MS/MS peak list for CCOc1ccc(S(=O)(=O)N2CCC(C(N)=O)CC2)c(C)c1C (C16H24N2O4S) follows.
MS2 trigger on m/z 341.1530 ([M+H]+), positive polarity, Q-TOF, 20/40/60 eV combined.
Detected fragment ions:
- Strong, over 30%: 213.058 [C10H13O3S+]	105.071 [C8H9+]	296.132 [C15H22NO3S+]	324.127 [C16H22NO4S+]	121.102 [C9H13+]	149.097 [C10H13O+]	91.055 [C7H7+]	341.153 [C16H25N2O4S+]
- Medium, 5 to 30%: 77.039 [C6H5+]	79.055 [C6H7+]	191.049	93.071 [C7H9+]
CCS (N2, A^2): 177.9
